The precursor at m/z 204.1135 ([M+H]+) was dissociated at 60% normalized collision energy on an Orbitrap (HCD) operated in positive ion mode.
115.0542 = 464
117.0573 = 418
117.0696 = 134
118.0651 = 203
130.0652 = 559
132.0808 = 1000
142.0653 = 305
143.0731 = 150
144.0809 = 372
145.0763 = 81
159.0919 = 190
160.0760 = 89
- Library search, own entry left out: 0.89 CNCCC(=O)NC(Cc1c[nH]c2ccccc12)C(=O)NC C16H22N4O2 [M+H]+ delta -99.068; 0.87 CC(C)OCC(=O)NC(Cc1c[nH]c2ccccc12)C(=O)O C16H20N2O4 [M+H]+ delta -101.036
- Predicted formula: C11H13N3O
- What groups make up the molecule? amide, primary amine, benzene ring, indole
- Any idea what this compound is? L-Tryptophanamide
- What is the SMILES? NC(=O)C(N)Cc1c[nH]c2ccccc12
